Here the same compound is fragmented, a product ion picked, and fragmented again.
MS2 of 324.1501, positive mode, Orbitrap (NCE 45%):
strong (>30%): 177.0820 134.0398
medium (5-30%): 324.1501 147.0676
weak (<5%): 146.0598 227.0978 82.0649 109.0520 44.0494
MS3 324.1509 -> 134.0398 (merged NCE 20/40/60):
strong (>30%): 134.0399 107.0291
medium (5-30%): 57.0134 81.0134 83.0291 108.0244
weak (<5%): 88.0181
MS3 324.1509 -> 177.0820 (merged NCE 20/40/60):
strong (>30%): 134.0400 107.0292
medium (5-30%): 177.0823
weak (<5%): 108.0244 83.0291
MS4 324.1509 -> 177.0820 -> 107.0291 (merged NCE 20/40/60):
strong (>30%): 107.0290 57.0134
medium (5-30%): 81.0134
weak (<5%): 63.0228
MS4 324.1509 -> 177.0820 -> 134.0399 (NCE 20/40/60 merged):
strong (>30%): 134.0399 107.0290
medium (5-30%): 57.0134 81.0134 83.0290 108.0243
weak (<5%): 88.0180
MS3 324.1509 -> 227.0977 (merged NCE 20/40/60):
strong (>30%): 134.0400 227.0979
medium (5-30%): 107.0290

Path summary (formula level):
C19H19FN3O+ -(C11H14N2O)-> C8H5FN+
C19H19FN3O+ -(C9H9NO)-> C10H10FN2+ -(C3H6N2)-> C7H4F+
C19H19FN3O+ -(C9H9NO)-> C10H10FN2+ -(C2H5N)-> C8H5FN+
C19H19FN3O+ -(C5H7NO)-> C14H12FN2+
Adduct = [M+H]+
Formula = C19H18FN3O
Smiles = N#Cc1ccc(CN2CC3CC(C2)c2cccc(=O)n2C3)c(F)c1
